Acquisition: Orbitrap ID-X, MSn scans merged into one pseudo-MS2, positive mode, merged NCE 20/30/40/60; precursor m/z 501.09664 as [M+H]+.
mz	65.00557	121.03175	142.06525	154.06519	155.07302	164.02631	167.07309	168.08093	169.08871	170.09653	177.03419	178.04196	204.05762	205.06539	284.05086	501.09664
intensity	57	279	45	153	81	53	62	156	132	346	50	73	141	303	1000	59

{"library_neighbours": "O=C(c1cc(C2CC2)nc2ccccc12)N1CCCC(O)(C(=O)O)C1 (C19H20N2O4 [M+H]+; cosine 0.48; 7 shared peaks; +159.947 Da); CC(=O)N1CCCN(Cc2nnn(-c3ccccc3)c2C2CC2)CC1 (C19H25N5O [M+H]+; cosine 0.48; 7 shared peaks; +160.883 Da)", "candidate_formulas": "C21H20ClF3N4O3S (-0.6 ppm), C26H25ClO4S2 (+2.2 ppm), C17H31Cl2FO7S2 (+4.3 ppm); 277 CHNOPSFCl formulas within 5 ppm", "formula": "C21H20ClF3N4O3S", "precursor_ion": "C21H21ClF3N4O3S+", "fragments": "284.05086 C13H15ClNO2S+; 170.09653 C12H12N+; 121.03175 C4H9O2S+", "smiles": "CS(=O)(=O)CCCn1c(Cn2c(=O)n(CC(F)(F)F)c3ccncc32)cc2cc(Cl)ccc21", "name": "Rilematovir"}
